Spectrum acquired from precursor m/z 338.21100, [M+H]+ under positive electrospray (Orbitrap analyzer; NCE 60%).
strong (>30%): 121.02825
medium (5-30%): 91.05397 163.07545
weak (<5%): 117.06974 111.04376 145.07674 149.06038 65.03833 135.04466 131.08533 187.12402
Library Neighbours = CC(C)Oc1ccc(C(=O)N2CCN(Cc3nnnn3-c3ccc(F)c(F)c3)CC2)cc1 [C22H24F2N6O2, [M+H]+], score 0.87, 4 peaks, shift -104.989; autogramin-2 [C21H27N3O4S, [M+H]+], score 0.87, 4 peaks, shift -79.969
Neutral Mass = 337.2042
Formula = C22H27NO2
Fragments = 163.07545 C10H11O2+; 121.02825 C7H5O2+; 117.06974 C9H9+; 91.05397 C7H7+
Groups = amide; benzene ring; piperidine
Smiles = CCCOc1ccc(C(=O)N2CCC(Cc3ccccc3)CC2)cc1
Name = 4-benzyl-1-(4-propoxybenzoyl)piperidine
